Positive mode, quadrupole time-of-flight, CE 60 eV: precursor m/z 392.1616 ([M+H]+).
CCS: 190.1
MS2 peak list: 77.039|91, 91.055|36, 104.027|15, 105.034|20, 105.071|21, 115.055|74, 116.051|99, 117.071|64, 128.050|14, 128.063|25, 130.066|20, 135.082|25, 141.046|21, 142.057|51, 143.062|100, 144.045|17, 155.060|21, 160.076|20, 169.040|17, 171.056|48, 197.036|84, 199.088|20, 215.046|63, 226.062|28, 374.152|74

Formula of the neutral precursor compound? C22H21N3O4
Assign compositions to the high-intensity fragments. 197.036 C11H5N2O2+, 143.062 C9H7N2+, 77.039 C6H5+
Proposed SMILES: CC1(c2ccccc2)CN(C(=O)c2cc(C(=O)O)nn2-c2ccccc2)CCO1
